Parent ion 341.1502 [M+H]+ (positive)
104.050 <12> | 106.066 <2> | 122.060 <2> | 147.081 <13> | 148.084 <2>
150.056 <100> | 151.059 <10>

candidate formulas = C19H20N2O4 (+1.8 ppm), C9H21FN8O3S (-3.6 ppm), C13H29N2O2PS2 (+6.2 ppm), C19H21ClN4 (-7.5 ppm); 60 CHNOPSFCl formulas within 10 ppm
formula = C19H20N2O4
smiles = c1cc2c(cc1CC(=O)NC(Cc1ccncc1)C(=O)O)CCCO2
instrument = Bruker timsTOF Pro 2
collision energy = 40 eV
ccs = 177.5
